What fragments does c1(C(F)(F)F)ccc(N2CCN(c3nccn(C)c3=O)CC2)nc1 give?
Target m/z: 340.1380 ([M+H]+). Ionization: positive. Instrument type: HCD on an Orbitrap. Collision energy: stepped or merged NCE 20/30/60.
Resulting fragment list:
m_z=340.1374 intensity=100 label=C15H17F3N5O+, m_z=152.0817 intensity=97 label=C7H10N3O+, m_z=189.0633 intensity=78 label=C8H8F3N2+, m_z=125.0708 intensity=31, m_z=215.0790 intensity=12 label=C10H10F3N2+, m_z=162.0525 intensity=6, m_z=97.0759 intensity=6, m_z=164.0317 intensity=6
